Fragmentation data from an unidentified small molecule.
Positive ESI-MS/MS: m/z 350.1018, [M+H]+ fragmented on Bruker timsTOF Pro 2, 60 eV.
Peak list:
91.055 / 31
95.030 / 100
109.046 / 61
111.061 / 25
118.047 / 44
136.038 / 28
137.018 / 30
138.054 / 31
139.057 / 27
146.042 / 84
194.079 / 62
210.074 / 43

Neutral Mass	349.0937
Precursor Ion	C15H16F4NO4+
Fragments	210.074 C8H11F3NO2+, 194.079 C8H11F3NO+, 138.054 C5H7F3N+, 136.038 C7H6NO2+, 118.047 C5H6F2N+, 109.046 C4H7F2O+, 95.030 C3H5F2O+, 91.055 C7H7+
Formula	C15H15F4NO4
Rdbe	7
Groups	carboxylic acid; amide; benzene ring; pyrrolidine; trifluoromethyl; aryl fluoride
Smiles	CC(Oc1cccc(F)c1)C(=O)N1CCC(C(=O)O)(C(F)(F)F)C1
